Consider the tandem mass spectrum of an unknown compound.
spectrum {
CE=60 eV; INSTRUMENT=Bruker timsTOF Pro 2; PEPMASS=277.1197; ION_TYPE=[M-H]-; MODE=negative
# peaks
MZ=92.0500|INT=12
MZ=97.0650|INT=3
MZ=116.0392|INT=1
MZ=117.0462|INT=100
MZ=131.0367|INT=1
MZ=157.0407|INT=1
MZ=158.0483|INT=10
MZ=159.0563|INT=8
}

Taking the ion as [M-H]-, the neutral mass is 277.1197 + 1.0073 = 278.1270 Da.
Elemental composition C14H18N2O4 (+1.1 ppm, RDBE 7), picked from 19 formulas within 10 ppm.
Annotated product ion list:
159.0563 C9H7N2O-, loss of C5H10O3
158.0483 C9H6N2O-, loss of C5H11O3
117.0462 C7H5N2-, loss of C7H12O4
92.0500 C6H6N-, loss of C8H11NO4
Cleavage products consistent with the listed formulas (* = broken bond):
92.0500 *Nc1ccccc1*
The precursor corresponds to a C14H18N2O4 species with structure CC(C)(CC(=O)O)CC(=O)Nc1ccccc1C(N)=O.
